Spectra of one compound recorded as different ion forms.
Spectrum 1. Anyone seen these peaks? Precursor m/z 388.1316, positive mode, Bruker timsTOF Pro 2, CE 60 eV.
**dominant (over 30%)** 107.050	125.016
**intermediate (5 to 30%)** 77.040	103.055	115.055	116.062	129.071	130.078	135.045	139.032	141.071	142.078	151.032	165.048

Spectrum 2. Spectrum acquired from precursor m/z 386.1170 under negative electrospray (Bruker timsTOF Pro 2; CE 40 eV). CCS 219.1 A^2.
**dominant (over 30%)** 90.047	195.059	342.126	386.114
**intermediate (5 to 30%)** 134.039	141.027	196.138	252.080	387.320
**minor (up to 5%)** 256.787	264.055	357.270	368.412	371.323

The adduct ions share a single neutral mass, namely 387.1243 from 388.1316 as [M+H]+; 387.1243 from 386.1170 as [M-H]-.
Which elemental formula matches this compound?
C21H22ClNO4
For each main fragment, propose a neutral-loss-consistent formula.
from the [M-H]- precursor, 342.126 C20H21ClNO2-, 252.080 C13H15ClNO2-, 195.059 C11H12ClO-, 90.047 C7H6-
Annotation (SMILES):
CN(Cc1ccc(C(=O)O)cc1)C(=O)C1(c2ccccc2Cl)CCOCC1
